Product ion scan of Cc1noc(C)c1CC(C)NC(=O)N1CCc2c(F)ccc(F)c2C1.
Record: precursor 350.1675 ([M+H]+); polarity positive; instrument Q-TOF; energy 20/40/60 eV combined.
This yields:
ions = {170.078: 100, 196.057: 65, 153.052: 47, 178.047: 26, 133.045: 20, 138.092: 17, 350.167: 16, 127.036: 11, 151.036: 9, 96.081: 7, 181.098: 6, 148.056: 5, 141.052: 4, 158.041: 3, 169.047: 3, 176.051: 3, 135.048: 2, 81.058: 2, 181.034: 2}
